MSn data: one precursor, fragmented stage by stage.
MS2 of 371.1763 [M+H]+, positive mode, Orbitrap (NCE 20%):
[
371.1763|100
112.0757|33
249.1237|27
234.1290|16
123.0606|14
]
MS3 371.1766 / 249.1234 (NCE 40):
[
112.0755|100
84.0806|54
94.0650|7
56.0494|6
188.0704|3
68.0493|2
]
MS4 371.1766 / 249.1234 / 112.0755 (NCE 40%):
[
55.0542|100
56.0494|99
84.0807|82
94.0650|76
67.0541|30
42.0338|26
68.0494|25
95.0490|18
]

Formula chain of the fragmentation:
C21H24FN2O3+, minus C8H7F gives C13H17N2O3+, minus C7H7NO2 gives C6H10NO+
Formula: C21H23FN2O3
Smiles: CC(c1ccccc1F)N1CCC(C(=O)Nc2ccc3c(c2)OCO3)CC1
